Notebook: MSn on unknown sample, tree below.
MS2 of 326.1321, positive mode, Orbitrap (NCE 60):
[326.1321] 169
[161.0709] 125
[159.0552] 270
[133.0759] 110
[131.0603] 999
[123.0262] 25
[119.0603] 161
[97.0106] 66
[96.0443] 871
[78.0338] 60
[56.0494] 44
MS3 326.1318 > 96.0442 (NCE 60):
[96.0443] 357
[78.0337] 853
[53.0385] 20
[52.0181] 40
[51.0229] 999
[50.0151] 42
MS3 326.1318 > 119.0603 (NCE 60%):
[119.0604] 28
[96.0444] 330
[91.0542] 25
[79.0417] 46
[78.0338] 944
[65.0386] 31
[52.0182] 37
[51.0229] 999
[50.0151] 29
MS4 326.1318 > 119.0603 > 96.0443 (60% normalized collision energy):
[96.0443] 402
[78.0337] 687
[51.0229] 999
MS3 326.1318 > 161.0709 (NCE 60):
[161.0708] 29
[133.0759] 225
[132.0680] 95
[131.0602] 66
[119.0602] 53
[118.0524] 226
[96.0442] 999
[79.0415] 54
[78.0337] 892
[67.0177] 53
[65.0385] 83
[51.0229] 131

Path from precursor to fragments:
C18H20N3OS+ -(C13H14N2S)-> C5H6NO+
C18H20N3OS+ -(C11H13NOS)-> C7H7N2+
C18H20N3OS+ -(C9H11NS)-> C9H9N2O+
Question: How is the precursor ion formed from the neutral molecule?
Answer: [M+H]+
Question: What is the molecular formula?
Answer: C18H19N3OS
Question: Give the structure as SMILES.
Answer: O=C(c1c(C)nc2ccccn12)N1CCC(c2cccs2)CC1
